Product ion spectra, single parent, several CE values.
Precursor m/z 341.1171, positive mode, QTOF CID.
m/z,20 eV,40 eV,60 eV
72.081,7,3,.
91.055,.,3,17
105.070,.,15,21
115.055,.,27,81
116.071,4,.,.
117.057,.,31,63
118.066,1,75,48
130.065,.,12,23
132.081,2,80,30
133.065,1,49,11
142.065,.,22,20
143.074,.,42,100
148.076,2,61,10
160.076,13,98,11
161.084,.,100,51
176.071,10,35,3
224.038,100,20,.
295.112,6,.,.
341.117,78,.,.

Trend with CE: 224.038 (C10H10NO3S+) dominant early, 143.074 (C10H9N+) dominant late.
Q: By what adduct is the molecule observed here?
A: [M+H]+
Q: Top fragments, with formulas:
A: 224.038 C10H10NO3S+; 161.084 C10H11NO+; 160.076 C10H10NO+; 148.076 C9H10NO+; 143.074 C10H9N+; 142.065 C10H8N+; 132.081 C9H10N+; 130.065 C9H8N+
Q: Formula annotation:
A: C15H20N2O5S
Q: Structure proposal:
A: CCCN(CC(=O)O)S(=O)(=O)c1ccc2c(c1)CCCC(=O)N2
Q: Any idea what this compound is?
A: 2-(N-propyl-2-oxo-2,3,4,5-tetrahydro-1H-1-benzazepine-7-sulfonamido)acetic acid
